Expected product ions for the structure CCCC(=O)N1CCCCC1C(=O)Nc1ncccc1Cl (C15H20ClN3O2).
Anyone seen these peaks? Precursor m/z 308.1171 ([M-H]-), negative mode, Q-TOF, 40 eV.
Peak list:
m/e:
91.030 127.006 238.075
rel_int:
36 100 37
ion:
[C5H3N2-] [C5H4ClN2-] [C11H13ClN3O-]
